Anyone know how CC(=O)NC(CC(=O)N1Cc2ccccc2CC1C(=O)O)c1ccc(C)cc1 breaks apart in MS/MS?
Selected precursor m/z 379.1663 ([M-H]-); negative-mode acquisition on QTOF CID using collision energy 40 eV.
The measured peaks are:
105.070 <4%> [C8H9-]
130.066 <15%> [C9H8N-]
132.082 <8%> [C9H10N-]
174.092 <15%> [C11H12NO-]
175.099 <11%>
176.071 <100%> [C10H10NO2-]
200.071 <5%> [C12H10NO2-]
CCS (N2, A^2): 197.4
